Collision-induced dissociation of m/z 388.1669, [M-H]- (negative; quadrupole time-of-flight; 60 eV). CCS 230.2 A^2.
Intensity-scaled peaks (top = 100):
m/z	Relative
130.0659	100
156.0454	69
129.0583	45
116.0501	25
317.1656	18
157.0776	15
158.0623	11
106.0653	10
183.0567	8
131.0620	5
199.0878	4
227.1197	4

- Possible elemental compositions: C23H23N3O3 (+0.6 ppm), C10H22F3N9O4 (-1.3 ppm), C16H33Cl2NO5 (+1.5 ppm), C18H24ClN7O (+2.8 ppm), C13H24ClF4N7 (+6.1 ppm); 92 CHNOPSFCl formulas within 10 ppm
- Top-ranked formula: C23H23N3O3
- Sum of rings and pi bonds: 14
- Compound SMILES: Cc1ccccc1-n1cc(C(=O)N2CCC(C(=O)O)(c3ccccc3)CC2)cn1
- Can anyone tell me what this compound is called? 1-[1-(2-methylphenyl)-1H-pyrazole-4-carbonyl]-4-phenylpiperidine-4-carboxylic acid
